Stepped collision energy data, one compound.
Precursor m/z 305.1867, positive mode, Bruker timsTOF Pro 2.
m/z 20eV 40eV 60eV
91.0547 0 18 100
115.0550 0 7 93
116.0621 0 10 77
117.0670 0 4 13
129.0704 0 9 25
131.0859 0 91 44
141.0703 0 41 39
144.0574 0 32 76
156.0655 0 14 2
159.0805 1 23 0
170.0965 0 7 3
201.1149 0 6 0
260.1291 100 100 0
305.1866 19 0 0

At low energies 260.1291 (C15H18NO3+) dominates the spectrum; 91.0547 (C7H7+) does so at high energies.
{"adduct": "[M+H]+", "formula": "C17H24N2O3", "name": "2-{N-[2-(dimethylamino)ethyl]-1-[2-(2-methylphenyl)cyclopropyl]formamido}acetic acid", "smiles": "Cc1ccccc1C1CC1C(=O)N(CCN(C)C)CC(=O)O"}
